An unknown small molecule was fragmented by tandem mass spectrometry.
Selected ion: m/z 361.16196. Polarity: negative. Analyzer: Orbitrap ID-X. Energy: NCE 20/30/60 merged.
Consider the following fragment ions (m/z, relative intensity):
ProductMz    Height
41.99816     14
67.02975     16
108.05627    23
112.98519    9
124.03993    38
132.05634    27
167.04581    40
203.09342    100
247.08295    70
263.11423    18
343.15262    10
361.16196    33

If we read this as [M-H]-, the neutral should be 361.16196 + 1.0073 = 362.1692 Da.
The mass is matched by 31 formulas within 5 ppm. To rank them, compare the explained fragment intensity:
C16H22N6O4 -2.8 ppm, 97%
C10H23N10O3P 0.0 ppm, 95%
C14H24F2N6OS -2.2 ppm, 87%
C14H21F3N6O2 +3.9 ppm, 86%
C16H22N6O4 explains the most fragment signal, so it is taken as the formula (-2.8 ppm, 9 rings plus double bonds).
Formulas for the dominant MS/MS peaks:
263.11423 C12H15N4O3-, loss of C4H6N2O
247.08295 C11H11N4O3-, loss of C5H10N2O
203.09342 C10H11N4O-, loss of C6H10N2O3
167.04581 C7H7N2O3-, loss of C9H14N4O
132.05634 C7H6N3-, loss of C9H15N3O4
124.03993 C6H6NO2-, loss of C10H15N5O2
108.05627 C5H6N3-, loss of C11H15N3O4
67.02975 C3H3N2-, loss of C13H18N4O4
41.99816 CNO-, loss of C15H21N5O3; cyanate
Annotated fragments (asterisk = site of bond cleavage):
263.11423 *C(=O)NC(Cc1cnc[nH]1)C(=O)N1CCCC1C(*)=O
247.08295 *C(=O)C(Cc1cnc[nH]1)NC(=O)C1CCC(=O)N1
203.09342 *NC(Cc1cnc[nH]1)C(=O)N1CCCC1*
167.04581 *C(=O)C(*)NC(=O)C1CCC(=O)N1
It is protirelin, C16H22N6O4; SMILES string [nH]1cncc1CC(NC(=O)C1CCC(=O)N1)C(=O)N1CCCC1C(N)=O.
Which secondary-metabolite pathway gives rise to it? Amino acids and Peptides / Small peptides
